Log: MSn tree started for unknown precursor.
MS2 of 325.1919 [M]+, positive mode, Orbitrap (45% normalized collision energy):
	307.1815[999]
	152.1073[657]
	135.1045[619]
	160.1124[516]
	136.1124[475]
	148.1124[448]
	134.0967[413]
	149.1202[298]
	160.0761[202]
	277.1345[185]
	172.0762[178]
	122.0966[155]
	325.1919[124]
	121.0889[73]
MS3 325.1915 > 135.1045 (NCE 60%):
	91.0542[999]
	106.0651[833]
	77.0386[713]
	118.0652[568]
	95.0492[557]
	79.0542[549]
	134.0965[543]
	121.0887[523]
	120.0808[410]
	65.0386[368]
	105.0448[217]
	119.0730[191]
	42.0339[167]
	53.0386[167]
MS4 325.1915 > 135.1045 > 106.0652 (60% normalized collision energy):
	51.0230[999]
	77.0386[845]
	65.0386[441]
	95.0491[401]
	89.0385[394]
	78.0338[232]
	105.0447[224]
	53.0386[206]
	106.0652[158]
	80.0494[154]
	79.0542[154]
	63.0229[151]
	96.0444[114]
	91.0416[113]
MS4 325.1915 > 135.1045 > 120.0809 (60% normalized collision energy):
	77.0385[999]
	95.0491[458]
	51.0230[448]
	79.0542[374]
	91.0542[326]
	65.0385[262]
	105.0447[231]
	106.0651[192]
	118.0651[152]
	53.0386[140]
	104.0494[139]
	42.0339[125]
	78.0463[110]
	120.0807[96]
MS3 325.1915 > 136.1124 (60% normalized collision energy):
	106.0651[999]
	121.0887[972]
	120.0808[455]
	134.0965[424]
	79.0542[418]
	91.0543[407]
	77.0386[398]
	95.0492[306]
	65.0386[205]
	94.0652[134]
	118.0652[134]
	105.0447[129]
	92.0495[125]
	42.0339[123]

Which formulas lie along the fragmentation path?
C20H25N2O2+ -(C11H12NO2)-> C9H13N+ -(C2H5)-> C7H8N+
C20H25N2O2+ -(C11H12NO2)-> C9H13N+ -(CH3)-> C8H10N+
C20H25N2O2+ -(C11H11NO2)-> C9H14N+
{"formula": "C20H25N2O2+", "smiles": "C1c2c([nH]c3ccc(O)cc23)C2CC3C(=CC)C[N+]2(C)C1C3CO", "name": "Spegatrine", "main_genus": "Rauvolfia"}
